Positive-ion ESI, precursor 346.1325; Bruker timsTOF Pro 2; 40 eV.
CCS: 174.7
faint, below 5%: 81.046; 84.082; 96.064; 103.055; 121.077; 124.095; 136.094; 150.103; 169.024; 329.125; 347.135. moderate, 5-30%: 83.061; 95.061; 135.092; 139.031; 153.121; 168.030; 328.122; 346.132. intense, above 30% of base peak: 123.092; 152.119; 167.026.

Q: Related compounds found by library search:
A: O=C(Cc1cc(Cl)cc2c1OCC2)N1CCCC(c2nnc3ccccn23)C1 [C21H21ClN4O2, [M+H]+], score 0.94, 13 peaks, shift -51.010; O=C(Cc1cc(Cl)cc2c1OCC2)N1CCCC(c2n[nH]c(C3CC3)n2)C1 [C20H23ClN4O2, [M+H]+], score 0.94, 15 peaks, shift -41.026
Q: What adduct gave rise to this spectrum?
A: [M+H]+
Q: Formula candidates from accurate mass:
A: C11H20ClN9S (+0.4 ppm), C18H20ClN3O2 (+2.4 ppm), C14H26Cl2FNO3 (-6.2 ppm), C11H17ClFN9O (+6.8 ppm), C15H21ClF5N (-8.8 ppm); 65 CHNOPSFCl formulas within 10 ppm
Q: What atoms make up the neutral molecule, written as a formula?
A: C18H20ClN3O2
Q: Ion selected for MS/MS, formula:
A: C18H21ClN3O2+
Q: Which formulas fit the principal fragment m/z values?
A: 167.026 C9H8ClO+, 152.119 C8H14N3+, 135.092 C8H11N2+, 123.092 C7H11N2+, 95.061 C5H7N2+
Q: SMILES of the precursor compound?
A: [nH]1ccnc1C1CCCN(C(=O)Cc2cc(Cl)cc3c2OCC3)C1
